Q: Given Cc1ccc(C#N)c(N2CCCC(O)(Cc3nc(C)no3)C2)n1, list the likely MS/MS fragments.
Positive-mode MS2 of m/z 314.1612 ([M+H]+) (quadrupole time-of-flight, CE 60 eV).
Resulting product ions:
197.096 999
117.046 813 C7H5N2+
196.088 735 C12H10N3+
146.073 430 C8H8N3+
134.072 350 C7H8N3+
90.035 323 C6H4N+
212.119 318 C13H14N3+
77.040 267 C6H5+
170.078 259
172.088 227 C10H10N3+
184.088 227 C11H10N3+
119.061 217 C7H7N2+
210.103 190 C13H12N3+
171.085 181
169.077 169 C11H9N2+
195.089 168
CCS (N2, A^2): 175.2
